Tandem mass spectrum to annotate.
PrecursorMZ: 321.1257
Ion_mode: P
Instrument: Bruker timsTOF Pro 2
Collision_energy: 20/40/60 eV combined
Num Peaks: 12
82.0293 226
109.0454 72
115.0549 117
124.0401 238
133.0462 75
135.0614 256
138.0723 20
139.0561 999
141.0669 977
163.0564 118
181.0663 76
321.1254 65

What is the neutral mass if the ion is [M+H]+? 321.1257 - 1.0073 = 320.1184 Da.
Taking C16H17FN2O4 from the 58 candidates at 10 ppm (+3.7 ppm error, RDBE 9).
Fragment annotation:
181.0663 C10H10FO2+, loss of C6H8N2O2
163.0564 C10H8FO+, loss of C6H10N2O3
139.0561 C8H8FO+, loss of C8H10N2O3
135.0614 C9H8F+, loss of C7H10N2O4
133.0462 C9H6F+, loss of C7H12N2O4
109.0454 C7H6F+, loss of C9H12N2O4; fluorobenzyl
Parts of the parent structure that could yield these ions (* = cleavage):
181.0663 *C(C)(CC(=O)O)c1cccc(F)c1
163.0564 *C(=O)CC(*)(C)c1cccc(F)c1
135.0614 *CC(*)(C)c1cccc(F)c1
133.0462 *CC(*)(C)c1cccc(F)c1
Structure: Cc1noc(C)c1C(=O)NC(C)(CC(=O)O)c1cccc(F)c1 (C16H17FN2O4).
